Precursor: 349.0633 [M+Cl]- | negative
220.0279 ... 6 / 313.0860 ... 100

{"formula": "C16H15ClN4O", "fragments": "313.0860 C16H14ClN4O-; 220.0279 C10H7ClN3O-", "smiles": "CC(NC(=O)c1cn[nH]c1-c1cccc(Cl)c1)c1ccc[nH]1", "instrument": "Orbitrap ID-X", "collision_energy": "NCE 15"}
